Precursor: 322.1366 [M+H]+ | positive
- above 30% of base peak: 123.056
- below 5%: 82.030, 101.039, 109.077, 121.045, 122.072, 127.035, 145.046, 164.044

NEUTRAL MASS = 321.1289
FORMULA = C16H17F2N3O2
GROUPS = amide, alcohol, benzene ring, pyrrolidine, pyrazole, aryl fluoride
SMILES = Cc1nn(C)cc1C(=O)N1CC(O)CC1c1cc(F)ccc1F
INSTRUMENT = Bruker timsTOF Pro 2
COLLISION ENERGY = 60 eV
CCS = 168.5
